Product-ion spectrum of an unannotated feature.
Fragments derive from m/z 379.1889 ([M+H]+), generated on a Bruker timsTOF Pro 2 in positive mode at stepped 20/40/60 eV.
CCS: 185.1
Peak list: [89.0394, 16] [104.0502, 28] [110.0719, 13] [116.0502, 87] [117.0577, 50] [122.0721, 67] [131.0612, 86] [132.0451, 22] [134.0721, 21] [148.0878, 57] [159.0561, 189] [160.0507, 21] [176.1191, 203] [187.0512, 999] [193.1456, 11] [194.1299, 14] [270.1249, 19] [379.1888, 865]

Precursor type [M+H]+; M(neutral) = 379.1889 - 1.0073 = 378.1816 Da.
With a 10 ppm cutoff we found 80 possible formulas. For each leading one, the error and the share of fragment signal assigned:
C17H23FN6O3 +0.1 ppm, 99%
C18H27N4O3P -1.2 ppm, 99%
C19H27ClN4O2 -1.7 ppm, 98%
C20H22N6O2 +3.2 ppm, 99%
C17H26ClF3N4 +4.8 ppm, 79%
Tied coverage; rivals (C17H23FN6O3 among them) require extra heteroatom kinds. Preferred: C20H22N6O2, +3.2 ppm, RDBE 13.
Subformula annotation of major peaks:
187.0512 C10H7N2O2+, loss of C10H16N4
176.1191 C10H14N3+, loss of C10H9N3O2
159.0561 C9H7N2O+, loss of C11H16N4O
131.0612 C8H7N2+, loss of C12H16N4O2
116.0502 C8H6N+, loss of C12H17N5O2
What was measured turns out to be Cc1ccc(N2CCCC(NC(=O)c3ccc(-n4cc[nH]c4=O)cc3)C2)nn1, i.e. C20H22N6O2.
